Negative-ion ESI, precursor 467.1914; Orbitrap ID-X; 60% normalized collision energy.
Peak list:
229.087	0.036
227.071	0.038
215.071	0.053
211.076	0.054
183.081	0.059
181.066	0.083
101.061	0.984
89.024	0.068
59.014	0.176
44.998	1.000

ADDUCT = [M+HCOO]-
FORMULA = C22H30O8
SMILES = C1=C(CO)CCC=C(CO)C(OC(C)=O)C(OC(=O)C(C)CC)C2C(=C)C(=O)OC12
